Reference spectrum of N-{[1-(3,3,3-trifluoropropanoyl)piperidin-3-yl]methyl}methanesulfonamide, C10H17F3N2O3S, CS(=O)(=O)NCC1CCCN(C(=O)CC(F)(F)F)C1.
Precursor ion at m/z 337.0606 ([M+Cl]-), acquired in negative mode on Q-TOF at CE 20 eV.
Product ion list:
183.0940 999 C9H12FN2O-
281.0782 532 C10H15F2N2O3S-
261.0722 251 C10H14FN2O3S-
241.0642 166
193.1001 70
337.0613 57
301.0840 41 C10H16F3N2O3S-
197.0752 25
173.0748 24
191.0836 24
203.1017 22
